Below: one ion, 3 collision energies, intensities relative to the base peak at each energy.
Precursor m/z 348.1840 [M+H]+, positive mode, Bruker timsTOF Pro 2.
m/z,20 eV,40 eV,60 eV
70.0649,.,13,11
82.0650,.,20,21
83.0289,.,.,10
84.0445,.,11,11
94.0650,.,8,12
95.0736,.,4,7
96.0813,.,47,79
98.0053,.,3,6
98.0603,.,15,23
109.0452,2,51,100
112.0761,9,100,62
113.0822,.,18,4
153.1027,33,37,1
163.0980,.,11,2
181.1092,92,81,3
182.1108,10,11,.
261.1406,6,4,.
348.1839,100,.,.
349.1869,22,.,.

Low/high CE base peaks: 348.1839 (C17H23FN5O2+) / 109.0452 (C7H6F+).
Q: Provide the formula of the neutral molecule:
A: C17H22FN5O2
Q: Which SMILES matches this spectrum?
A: CN(Cc1ccccc1F)C(=O)CN1CCC(O)(Cn2ccnn2)C1
